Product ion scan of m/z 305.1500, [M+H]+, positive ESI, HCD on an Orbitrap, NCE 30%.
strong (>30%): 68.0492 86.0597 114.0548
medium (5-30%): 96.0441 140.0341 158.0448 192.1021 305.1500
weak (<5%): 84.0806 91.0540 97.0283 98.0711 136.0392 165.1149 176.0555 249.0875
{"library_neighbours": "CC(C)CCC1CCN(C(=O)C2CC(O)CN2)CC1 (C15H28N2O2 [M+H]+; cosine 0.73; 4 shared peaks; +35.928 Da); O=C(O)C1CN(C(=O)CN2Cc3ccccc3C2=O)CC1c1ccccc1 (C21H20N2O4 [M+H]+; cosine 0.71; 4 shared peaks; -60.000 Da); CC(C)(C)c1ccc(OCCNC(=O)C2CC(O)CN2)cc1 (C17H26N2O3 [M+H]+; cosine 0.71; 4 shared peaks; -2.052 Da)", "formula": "C16H20N2O4", "groups": "lactone, urea, benzene ring, morpholine, pyrrolidine", "smiles": "CCCCOc1ccc(NC(=O)N2CC3CC2C(=O)O3)cc1"}
